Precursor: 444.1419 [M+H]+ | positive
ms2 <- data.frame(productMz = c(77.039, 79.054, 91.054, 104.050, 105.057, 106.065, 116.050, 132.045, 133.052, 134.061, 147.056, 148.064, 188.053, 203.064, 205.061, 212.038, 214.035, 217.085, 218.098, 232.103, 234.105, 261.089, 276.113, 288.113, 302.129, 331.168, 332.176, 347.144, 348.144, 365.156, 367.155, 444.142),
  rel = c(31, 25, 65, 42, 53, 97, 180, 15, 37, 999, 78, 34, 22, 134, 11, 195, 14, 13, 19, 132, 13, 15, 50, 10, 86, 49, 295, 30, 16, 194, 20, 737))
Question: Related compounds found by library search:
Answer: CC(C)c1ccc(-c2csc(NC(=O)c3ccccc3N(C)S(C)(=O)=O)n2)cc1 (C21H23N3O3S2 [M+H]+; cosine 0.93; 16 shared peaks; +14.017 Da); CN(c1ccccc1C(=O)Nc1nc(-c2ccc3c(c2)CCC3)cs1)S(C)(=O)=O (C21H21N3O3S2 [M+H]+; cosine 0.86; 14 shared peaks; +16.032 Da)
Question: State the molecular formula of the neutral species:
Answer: C22H25N3O3S2
Question: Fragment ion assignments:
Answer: 365.156 C21H23N3OS+; 212.038 C9H10NO3S+; 203.064 C11H11N2S+; 147.056 C8H7N2O+; 134.061 C8H8NO+; 116.050 C8H6N+; 106.065 C7H8N+; 91.054 C7H7+
Question: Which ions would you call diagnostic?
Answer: 91.054 = benzyl/tropylium
Question: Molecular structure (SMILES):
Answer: c1cc(-c2csc(NC(=O)c3ccccc3N(C)S(C)(=O)=O)n2)ccc1C(C)CC
Question: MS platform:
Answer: Bruker timsTOF Pro 2
Question: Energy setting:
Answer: 20/40/60 eV combined
Question: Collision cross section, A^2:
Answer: 210.4
